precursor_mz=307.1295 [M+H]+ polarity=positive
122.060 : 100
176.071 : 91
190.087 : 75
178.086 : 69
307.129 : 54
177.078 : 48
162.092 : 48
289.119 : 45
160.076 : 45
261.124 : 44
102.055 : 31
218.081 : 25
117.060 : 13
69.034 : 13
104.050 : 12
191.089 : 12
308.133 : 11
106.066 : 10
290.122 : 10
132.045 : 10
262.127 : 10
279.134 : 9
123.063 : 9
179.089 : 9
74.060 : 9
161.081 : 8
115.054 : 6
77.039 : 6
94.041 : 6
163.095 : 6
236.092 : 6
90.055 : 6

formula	C15H18N2O5
fragments	289.119 C15H17N2O4+, 261.124 C14H17N2O3+, 190.087 C11H12NO2+, 178.086 C10H12NO2+, 176.071 C10H10NO2+, 162.092 C10H12NO+, 160.076 C10H10NO+, 122.060 C7H8NO+
groups	carboxylic acid, amide, lactam, benzene ring
smiles	CN(CC(=O)O)C(=O)COc1ccc(N2CCCC2=O)cc1
instrument	Bruker timsTOF Pro 2
collision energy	20/40/60 eV combined
ccs	160.8
